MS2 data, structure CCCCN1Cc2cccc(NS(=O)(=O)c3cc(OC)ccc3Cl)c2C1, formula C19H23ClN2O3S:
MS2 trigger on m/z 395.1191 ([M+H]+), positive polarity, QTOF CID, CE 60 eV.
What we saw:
91.0546 7 C7H7+
106.0657 10 C7H8N+
116.0505 5 C8H6N+
118.0656 14 C8H8N+
119.0734 18 C8H9N+
132.0687 8 C8H8N2+
133.0765 100 C8H9N2+
147.0924 6 C9H11N2+
